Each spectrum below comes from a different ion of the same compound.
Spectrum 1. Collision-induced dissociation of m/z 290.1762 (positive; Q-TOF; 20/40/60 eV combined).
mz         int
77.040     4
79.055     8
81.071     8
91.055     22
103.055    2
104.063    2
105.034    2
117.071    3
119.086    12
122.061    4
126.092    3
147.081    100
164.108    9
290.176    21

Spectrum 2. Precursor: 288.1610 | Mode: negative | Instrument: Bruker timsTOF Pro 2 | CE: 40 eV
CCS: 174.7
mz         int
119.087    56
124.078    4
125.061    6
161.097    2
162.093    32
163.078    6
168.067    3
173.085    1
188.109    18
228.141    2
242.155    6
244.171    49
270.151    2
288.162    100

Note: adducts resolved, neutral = 289.1689 from 290.1762 as [M+H]+; 289.1683 from 288.1610 as [M-H]-.
1. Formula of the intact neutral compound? C17H23NO3
2. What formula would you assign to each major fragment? from the [M+H]+ precursor, 164.108 C10H14NO+, 147.081 C10H11O+, 119.086 C9H11+, 91.055 C7H7+, 81.071 C6H9+
3. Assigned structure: c1(C(=O)NC2CCC(C(=O)O)CC2)cccc(C(C)C)c1
4. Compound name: 4-[3-(propan-2-yl)benzamido]cyclohexane-1-carboxylic acid
